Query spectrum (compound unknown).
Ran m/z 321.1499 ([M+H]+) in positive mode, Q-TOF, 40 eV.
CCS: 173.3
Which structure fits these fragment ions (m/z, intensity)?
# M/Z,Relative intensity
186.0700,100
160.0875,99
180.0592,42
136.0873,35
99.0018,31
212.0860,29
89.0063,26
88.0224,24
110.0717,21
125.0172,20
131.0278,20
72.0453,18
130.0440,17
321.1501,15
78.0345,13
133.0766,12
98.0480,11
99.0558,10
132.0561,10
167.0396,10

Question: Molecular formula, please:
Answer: C14H20N6OS
Question: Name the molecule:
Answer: 5-[(2S,4R)-2-(3-cyclopropyl-1H-1,2,4-triazol-5-yl)-4-methoxypyrrolidin-1-yl]-3-ethyl-1,2,4-thiadiazole
Question: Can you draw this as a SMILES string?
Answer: CCc1nsc(N2CC(OC)CC2c2nc(C3CC3)n[nH]2)n1
